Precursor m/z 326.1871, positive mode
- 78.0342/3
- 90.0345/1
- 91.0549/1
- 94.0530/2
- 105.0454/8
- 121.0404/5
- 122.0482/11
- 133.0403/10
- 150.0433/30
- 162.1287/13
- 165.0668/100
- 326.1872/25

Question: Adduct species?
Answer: [M+H]+
Question: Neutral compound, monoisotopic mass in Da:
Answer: 325.1790
Question: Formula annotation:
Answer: C19H23N3O2
Question: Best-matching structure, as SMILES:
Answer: C(c1ccccc1)C1CCN(C(=O)Nc2ccc(OC)nc2C)C1
Question: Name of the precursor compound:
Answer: 3-benzyl-N-(6-methoxy-2-methylpyridin-3-yl)pyrrolidine-1-carboxamide
Question: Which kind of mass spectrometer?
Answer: Bruker timsTOF Pro 2
Question: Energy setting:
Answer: stepped 20/40/60 eV
Question: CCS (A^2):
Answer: 184.3
